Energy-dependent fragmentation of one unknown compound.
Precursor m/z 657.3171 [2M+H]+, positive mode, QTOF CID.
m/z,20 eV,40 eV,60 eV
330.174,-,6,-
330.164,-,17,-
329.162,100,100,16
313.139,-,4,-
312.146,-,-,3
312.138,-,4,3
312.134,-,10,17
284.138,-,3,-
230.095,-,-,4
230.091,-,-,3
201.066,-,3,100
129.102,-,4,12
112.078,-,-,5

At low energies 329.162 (C17H21N4O3+) dominates the spectrum; 201.066 (C11H9N2O2+) does so at high energies.
Product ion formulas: 329.162 C17H21N4O3+, 312.134 C17H18N3O3+, 201.066 C11H9N2O2+, 129.102 C6H13N2O+. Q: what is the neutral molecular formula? C17H20N4O3. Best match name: 1-[3-(3-methoxyphenyl)-1H-pyrazole-5-carbonyl]piperidine-4-carboxamide. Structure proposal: N1(C(=O)c2cc(-c3cccc(OC)c3)n[nH]2)CCC(C(N)=O)CC1.
